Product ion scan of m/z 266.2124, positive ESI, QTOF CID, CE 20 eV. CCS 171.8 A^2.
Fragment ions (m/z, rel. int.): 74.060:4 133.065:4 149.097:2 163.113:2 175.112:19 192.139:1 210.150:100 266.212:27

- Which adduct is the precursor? [M+H]+
- Monoisotopic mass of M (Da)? 265.2042
- Formulas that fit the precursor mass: C13H28FNO3 (-0.7 ppm), C16H27NO2 (+3.6 ppm), C9H24FN7O (+9.4 ppm); 5 CHNOPSFCl formulas within 10 ppm
- What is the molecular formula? C16H27NO2
- Determine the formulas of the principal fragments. 210.150 C12H20NO2+; 175.112 C12H15O+; 133.065 C9H9O+; 74.060 C3H8NO+
- Candidate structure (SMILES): CC(C)c1ccc(OCC(O)CNC(C)(C)C)cc1
